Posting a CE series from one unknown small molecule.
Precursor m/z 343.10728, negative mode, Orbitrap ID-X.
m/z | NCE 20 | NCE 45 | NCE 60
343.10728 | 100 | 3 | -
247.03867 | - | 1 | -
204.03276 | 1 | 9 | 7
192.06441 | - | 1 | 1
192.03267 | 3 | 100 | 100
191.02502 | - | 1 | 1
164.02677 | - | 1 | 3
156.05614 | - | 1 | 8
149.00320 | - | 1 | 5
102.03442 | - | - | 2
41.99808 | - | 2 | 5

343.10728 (C16H16ClN6O-) dominates at low energy and 192.03267 (C9H7ClN3-) at high energy.
1. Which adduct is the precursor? [M-H]-
2. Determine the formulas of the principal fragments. 192.03267 C9H7ClN3-
3. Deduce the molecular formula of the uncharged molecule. C16H17ClN6O
4. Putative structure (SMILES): c1cc(-c2n[nH]c(CCNC(=O)c3cn(C)nc3C)n2)ccc1Cl
